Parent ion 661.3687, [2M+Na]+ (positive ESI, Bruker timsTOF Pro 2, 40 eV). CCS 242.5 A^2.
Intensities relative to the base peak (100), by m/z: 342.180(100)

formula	C17H25N3O3
